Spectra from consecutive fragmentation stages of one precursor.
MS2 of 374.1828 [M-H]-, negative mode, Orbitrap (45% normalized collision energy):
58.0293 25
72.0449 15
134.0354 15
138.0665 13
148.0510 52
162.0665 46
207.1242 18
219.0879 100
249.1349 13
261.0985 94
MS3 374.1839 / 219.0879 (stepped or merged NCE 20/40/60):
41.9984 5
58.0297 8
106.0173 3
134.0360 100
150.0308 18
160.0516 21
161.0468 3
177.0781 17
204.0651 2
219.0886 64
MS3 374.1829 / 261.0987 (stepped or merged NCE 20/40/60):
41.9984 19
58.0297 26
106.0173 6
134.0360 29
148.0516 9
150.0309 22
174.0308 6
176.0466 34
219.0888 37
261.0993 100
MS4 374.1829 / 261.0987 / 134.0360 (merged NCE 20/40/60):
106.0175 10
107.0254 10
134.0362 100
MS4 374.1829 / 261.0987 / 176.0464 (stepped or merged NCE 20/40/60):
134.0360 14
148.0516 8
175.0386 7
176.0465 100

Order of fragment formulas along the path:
C18H24N5O4-, minus C8H13NO2 gives C10H11N4O2-
C18H24N5O4-, minus C6H11NO gives C12H13N4O3-, minus C6H9NO2 gives C6H4N3O-
C18H24N5O4-, minus C6H11NO gives C12H13N4O3-, minus C4H7NO gives C8H6N3O2-
Predicted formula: C18H25N5O4
Tentative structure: COc1ccc(NC(=O)C2CCNC(=O)C2)c(N2CCN(C(C)=O)CC2)n1
